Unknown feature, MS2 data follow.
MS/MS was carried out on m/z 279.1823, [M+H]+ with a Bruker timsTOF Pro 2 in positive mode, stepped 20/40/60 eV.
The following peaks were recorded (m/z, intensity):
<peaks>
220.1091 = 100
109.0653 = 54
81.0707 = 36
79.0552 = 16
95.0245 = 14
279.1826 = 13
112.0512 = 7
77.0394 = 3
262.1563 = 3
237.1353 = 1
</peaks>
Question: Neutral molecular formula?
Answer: C14H22N4O2
Question: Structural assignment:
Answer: CC(C)n1nccc1C(=O)NC1CCCCC1C(N)=O
